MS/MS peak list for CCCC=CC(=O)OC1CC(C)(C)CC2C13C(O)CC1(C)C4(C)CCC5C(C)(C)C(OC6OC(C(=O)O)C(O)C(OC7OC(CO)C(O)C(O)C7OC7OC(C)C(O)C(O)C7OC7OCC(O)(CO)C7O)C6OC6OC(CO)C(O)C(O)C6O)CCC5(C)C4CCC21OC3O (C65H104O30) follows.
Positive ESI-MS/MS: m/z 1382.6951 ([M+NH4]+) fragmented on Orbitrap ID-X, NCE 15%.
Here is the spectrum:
# large (>30%)
309.118 [C12H21O9+] 339.092 551.410 [C36H55O4+]
# medium (5-30%)
163.060 [C6H11O5+] 321.082 419.332 437.341
